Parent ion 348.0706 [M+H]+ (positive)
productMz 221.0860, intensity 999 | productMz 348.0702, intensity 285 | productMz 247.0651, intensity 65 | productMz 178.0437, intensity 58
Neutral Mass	347.0623
Candidate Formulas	C11H13F4NO7 (+1.5 ppm), C13H13N7OS2 (+2.9 ppm), C17H17NO3S2 (-4.8 ppm), C11H19ClFNO6S (+8.0 ppm); 100 CHNOPSFCl formulas within 10 ppm
Formula	C13H13N7OS2
Fragments	247.0651 C11H11N4OS+; 221.0860 C10H13N4S+; 178.0437 C8H8N3S+
Smiles	O=C(Nc1cnsn1)N1CCN(c2ncnc3sccc23)CC1
Instrument	Bruker timsTOF Pro 2
Collision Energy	20 eV
Ccs	172.0
